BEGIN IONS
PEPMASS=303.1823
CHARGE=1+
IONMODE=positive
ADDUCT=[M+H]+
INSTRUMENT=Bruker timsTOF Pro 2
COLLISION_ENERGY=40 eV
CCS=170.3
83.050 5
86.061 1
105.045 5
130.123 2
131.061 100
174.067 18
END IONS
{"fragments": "174.067 C9H8N3O+, 131.061 C8H7N2+, 83.050 C5H7O+", "formula": "C16H22N4O2", "smiles": "CCN(CC1CCOC1)C(=O)NCc1cn2ccccc2n1"}
